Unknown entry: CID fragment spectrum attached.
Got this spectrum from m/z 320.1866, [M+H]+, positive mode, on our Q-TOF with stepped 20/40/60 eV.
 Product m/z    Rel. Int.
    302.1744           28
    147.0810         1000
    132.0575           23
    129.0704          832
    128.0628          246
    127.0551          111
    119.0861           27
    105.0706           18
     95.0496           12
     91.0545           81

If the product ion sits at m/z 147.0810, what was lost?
C8H15NO3
Deduce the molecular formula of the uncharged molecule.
C18H25NO4
Resolved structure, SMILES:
C(CNC(=O)c1ccccc1C(C)C)(C(=O)O)C1CCOCC1
Identify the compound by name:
2-(oxan-4-yl)-3-{[2-(propan-2-yl)phenyl]formamido}propanoic acid
